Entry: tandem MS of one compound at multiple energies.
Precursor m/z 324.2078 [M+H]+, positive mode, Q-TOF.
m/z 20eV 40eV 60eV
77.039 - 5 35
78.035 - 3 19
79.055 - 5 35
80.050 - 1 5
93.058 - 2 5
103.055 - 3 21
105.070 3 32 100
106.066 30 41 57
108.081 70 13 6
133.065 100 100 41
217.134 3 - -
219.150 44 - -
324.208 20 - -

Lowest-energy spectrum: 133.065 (C9H9O+) on top. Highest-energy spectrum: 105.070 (C8H9+) on top.
Formula: C20H25N3O
Smiles: Cc1ccc(C(=O)N2CCN(C(C)c3cccnc3)CC2)cc1C
Name: 1-(3,4-dimethylbenzoyl)-4-[1-(pyridin-3-yl)ethyl]piperazine
